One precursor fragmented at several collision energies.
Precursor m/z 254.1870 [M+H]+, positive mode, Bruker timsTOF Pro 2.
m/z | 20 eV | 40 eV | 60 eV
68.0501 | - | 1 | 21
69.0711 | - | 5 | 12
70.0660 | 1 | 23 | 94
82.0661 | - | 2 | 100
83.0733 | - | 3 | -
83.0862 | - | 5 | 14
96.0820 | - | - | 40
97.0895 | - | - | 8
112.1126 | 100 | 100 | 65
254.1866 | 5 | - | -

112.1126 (C7H14N+) rules the low-energy spectrum, and 82.0661 (C5H8N+) rules the high-energy one.
- Label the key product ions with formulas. 112.1126 C7H14N+; 96.0820 C6H10N+; 83.0862 C6H11+; 82.0661 C5H8N+; 70.0660 C4H8N+; 69.0711 C5H9+; 68.0501 C4H6N+
- Neutral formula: C13H23N3O2
- Proposed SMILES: CC1CCNC(C)C1NCCN1C(=O)CCC1=O
